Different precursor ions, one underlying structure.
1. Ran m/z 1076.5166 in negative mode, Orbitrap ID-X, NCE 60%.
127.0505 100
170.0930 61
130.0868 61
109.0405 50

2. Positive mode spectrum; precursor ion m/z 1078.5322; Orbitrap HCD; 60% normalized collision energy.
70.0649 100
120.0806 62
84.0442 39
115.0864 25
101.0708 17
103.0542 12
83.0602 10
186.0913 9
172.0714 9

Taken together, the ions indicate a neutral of 1077.5239 from 1076.5166 as [M-H]-; 1077.5249 from 1078.5322 as [M+H]+.
What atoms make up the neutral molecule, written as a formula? C50H71N13O14
Major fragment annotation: from the [M-H]- precursor, 130.0868 C6H12NO2-
Please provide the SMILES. CCC(C)C(NC(=O)C(Cc1ccccc1)NC(=O)C(CCC(N)=O)NC(=O)CNC(=O)C(CC(N)=O)NC(=O)C(CCC(N)=O)NC(=O)C1CCCN1C(=O)C(CCC(N)=O)NC(=O)C(N)Cc1ccccc1)C(=O)O
What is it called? Nucleoprotein (396-404)
